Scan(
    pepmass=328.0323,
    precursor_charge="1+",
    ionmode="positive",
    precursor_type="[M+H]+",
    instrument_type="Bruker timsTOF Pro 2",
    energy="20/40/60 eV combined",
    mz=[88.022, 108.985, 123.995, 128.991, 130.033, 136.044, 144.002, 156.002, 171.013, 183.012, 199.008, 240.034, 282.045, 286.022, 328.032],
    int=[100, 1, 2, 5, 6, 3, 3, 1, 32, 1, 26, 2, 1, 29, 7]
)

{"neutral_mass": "327.0245", "formula": "C13H11ClFN3O2S", "rdbe": "9", "smiles": "CC(=O)N1CSCC1c1nc(-c2cccc(Cl)c2F)no1"}
